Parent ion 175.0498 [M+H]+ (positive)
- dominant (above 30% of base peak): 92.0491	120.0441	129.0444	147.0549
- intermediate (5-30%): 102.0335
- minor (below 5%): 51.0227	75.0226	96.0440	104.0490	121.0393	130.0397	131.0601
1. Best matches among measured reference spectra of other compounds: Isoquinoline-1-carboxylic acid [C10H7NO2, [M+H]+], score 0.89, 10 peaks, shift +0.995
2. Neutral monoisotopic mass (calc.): 174.0429
3. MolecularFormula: C9H6N2O2
4. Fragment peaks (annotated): 147.0549 C8H7N2O+; 129.0444 C8H5N2+
5. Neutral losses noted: CO (carbon monoxide) to 147.0549; CH2O2 (formic acid (or H2O + CO)) to 129.0444
6. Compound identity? 1,8-Naphthyridine-2-carboxylic acid
7. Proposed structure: O=C(O)c1ccc2cccnc2n1
8. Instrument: Orbitrap ID-X
9. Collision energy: NCE 60
